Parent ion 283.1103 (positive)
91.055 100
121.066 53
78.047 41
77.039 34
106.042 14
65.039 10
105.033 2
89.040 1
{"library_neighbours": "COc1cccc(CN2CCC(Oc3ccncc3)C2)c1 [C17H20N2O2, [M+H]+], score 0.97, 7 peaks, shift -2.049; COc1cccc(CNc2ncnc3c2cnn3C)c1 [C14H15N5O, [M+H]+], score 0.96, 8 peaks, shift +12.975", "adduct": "[M+H]+", "candidate_formulas": "C13H18N2O3S (-2.8 ppm), C14H19O4P (+3.3 ppm), C8H13F3N6O2 (-7.7 ppm), C8H16ClFN6O2 (+8.1 ppm); 33 CHNOPSFCl formulas within 10 ppm", "formula": "C13H18N2O3S", "diagnostic_ions": "91.055 = benzyl/tropylium; 77.039 = phenyl", "smiles": "CCNC(=O)NC(=O)CSCc1cccc(OC)c1", "name": "3-ethyl-1-(2-{[(3-methoxyphenyl)methyl]sulfanyl}acetyl)urea", "instrument": "Bruker timsTOF Pro 2", "collision_energy": "60 eV", "ccs": "155.9"}
